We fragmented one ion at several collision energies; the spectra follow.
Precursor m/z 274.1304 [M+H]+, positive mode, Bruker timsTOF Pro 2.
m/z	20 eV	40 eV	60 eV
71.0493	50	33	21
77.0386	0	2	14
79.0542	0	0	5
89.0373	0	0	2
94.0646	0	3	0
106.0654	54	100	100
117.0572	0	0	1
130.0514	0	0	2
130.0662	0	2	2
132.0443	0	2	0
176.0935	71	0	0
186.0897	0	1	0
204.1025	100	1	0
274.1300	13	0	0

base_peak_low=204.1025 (C12H14NO2+); base_peak_high=106.0654 (C7H8N+)
Which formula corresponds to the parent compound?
C13H15N5O2
Candidate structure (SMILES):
O=C(Nc1ccc(Cc2nnn[nH]2)cc1)C1CCCO1
Annotated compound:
N-{4-[(1H-1,2,3,4-tetrazol-5-yl)methyl]phenyl}oxolane-2-carboxamide
